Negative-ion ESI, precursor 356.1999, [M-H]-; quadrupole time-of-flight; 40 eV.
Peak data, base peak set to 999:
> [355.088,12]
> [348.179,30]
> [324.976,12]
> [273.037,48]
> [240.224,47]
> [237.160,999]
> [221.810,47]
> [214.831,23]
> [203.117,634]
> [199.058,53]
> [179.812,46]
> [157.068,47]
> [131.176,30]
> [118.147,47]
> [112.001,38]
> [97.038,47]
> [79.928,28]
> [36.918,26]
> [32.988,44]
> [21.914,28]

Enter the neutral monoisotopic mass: 357.2052
Elemental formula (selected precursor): C20H26N3O3-
Note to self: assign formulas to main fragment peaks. 157.068 C11H9O-
The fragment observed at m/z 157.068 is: C11H9O-
Precursor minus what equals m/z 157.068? C9H17N3O2
Which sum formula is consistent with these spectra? C20H27N3O3
RDBE: 9
Which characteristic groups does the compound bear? amide, benzene ring, piperidine
Write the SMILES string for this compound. C1CC(C(=O)Nc2ccccc2)CCN1C(=O)C(C)NC(=O)C1CCC1
